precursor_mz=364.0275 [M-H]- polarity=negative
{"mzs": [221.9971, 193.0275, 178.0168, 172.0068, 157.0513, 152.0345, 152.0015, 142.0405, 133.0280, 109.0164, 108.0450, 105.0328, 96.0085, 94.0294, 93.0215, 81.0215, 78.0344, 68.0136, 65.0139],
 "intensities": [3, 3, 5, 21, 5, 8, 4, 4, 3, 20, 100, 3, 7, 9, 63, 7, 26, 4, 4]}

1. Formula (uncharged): C14H12ClN5O3S
2. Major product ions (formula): 157.0513 C8H5N4-, 108.0450 C6H6NO-, 94.0294 C5H4NO-, 78.0344 C5H4N-, 65.0139 C3HN2-
3. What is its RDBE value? 11
4. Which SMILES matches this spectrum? COc1cncc(S(=O)(=O)Nc2ccn(-c3ncccc3Cl)n2)c1
5. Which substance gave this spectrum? N-[1-(3-chloropyridin-2-yl)-1H-pyrazol-3-yl]-5-methoxypyridine-3-sulfonamide
6. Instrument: Orbitrap ID-X
7. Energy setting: 60% (normalized)
